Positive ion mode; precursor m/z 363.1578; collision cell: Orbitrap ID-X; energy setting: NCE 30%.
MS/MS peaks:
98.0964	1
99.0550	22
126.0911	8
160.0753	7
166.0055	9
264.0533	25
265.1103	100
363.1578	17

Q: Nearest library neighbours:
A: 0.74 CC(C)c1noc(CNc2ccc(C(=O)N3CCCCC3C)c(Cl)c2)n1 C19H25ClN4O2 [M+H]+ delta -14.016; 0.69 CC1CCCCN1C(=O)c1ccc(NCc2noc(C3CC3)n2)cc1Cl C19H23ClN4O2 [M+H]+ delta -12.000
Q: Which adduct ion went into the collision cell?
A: [M+H]+
Q: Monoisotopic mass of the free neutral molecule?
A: 362.1510
Q: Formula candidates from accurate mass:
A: C16H19FN6O3 (+0.7 ppm), C18H23ClN4O2 (-1.2 ppm), C15H26N2O6S (-1.8 ppm), C12H23F4N4O2P (+2.9 ppm), C11H19F5N6O2 (+4.3 ppm); 45 CHNOPSFCl formulas within 5 ppm
Q: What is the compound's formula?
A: C18H23ClN4O2
Q: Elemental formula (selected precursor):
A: C18H24ClN4O2+
Q: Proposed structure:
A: CCc1nnc(CNc2ccc(C(=O)N3CCCCC3C)c(Cl)c2)o1
